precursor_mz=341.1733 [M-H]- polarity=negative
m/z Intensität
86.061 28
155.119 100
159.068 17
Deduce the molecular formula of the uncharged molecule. C17H22N6O2. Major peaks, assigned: 159.068 C8H7N4-; 155.119 C8H15N2O-; 86.061 C4H8NO-. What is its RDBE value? 10. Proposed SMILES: CCNC(=O)C1CCCN(C(=O)Nc2ccc(-n3cccn3)nc2)C1. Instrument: Bruker timsTOF Pro 2. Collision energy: 40 eV. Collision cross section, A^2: 197.1.
